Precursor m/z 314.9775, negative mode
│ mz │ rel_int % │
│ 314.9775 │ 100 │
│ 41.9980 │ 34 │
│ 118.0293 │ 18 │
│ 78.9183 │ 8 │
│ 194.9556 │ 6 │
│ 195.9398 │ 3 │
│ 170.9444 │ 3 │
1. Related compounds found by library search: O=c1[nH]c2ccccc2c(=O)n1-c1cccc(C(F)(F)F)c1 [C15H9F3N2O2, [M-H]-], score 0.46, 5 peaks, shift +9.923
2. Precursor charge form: [M-H]-
3. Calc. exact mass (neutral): 315.9847
4. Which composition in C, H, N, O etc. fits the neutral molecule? C14H9BrN2O2
5. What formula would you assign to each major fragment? 78.9183 Br-, 41.9980 CNO-
6. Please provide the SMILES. O=c1[nH]c2ccccc2c(=O)n1-c1ccc(Br)cc1
7. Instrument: Orbitrap ID-X
8. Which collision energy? merged NCE 20/45/60
